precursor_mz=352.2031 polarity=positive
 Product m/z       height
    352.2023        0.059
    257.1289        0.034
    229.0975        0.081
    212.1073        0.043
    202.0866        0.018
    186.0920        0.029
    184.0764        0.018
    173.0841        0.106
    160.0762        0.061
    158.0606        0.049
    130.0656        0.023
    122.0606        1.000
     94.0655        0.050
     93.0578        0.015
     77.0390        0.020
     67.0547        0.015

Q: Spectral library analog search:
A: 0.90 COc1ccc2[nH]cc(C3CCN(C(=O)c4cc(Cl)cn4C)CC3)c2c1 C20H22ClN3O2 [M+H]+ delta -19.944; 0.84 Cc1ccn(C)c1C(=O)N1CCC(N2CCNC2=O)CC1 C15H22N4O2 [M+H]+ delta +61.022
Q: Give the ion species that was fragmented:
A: [M+H]+
Q: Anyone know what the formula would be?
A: C21H25N3O2
Q: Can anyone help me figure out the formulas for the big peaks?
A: 229.0975 C13H13N2O2+; 173.0841 C11H11NO+; 160.0762 C10H10NO+; 122.0606 C7H8NO+; 94.0655 C6H8N+
Q: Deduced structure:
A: O(C)c1ccc2[nH]cc(C3CCN(C(=O)c4c(C)ccn4C)CC3)c2c1
Q: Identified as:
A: 3-[1-(1,3-dimethyl-1H-pyrrole-2-carbonyl)piperidin-4-yl]-5-methoxy-1H-indole
Q: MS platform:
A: Bruker timsTOF Pro 2
Q: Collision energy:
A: stepped 20/40/60 eV
Q: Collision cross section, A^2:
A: 190.3
